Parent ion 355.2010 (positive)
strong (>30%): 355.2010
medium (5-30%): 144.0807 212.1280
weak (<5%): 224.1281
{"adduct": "[M+H]+", "candidate_formulas": "C16H27ClN6O (+0.7 ppm), C15H27N6O2P (+1.2 ppm), C21H26N2O3 (-1.7 ppm), C21H29ClF2 (+3.2 ppm), C15H32Cl2N4O (-4.5 ppm); 22 CHNOPSFCl formulas within 5 ppm", "formula": "C21H26N2O3", "fragments": "212.1280 C11H18NO3+, 144.0807 C10H10N+", "rdbe": "10", "smiles": "[nH]1c2c(c3ccccc13)CCN1CC3CCC(O)C(C(=O)OC)C3CC21", "reported_from": "Catharanthus roseus, Rauvolfia serpentina, Uncaria callophylla and 35 more", "instrument": "Orbitrap ID-X", "collision_energy": "NCE 20"}
